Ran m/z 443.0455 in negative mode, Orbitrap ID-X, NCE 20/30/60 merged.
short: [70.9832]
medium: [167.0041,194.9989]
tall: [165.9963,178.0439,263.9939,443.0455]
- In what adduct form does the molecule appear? [M-H]-
- From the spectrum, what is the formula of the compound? C17H15F3N4O3S2
- Proposed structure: O=S(=O)(c1ccc(CNC(=O)c2sc3nnc(C)c(C)c3c2N)cc1)C(F)(F)F
